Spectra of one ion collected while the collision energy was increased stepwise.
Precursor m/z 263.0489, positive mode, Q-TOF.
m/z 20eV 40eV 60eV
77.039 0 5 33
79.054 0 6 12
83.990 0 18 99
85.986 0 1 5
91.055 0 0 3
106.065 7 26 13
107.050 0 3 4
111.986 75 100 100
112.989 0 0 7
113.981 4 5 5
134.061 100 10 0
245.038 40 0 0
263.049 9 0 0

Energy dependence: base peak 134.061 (C8H8NO+) at low CE -> 111.986 (C4H2NOS+) at high CE.
- In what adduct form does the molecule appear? [M+H]+
- Assigned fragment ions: 245.038 C12H9N2O2S+; 134.061 C8H8NO+; 111.986 C4H2NOS+; 106.065 C7H8N+; 83.990 C3H2NS+; 79.054 C6H7+; 77.039 C6H5+
- Composition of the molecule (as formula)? C12H10N2O3S
- Structure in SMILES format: Cc1ccc(C(=O)O)cc1NC(=O)c1cscn1
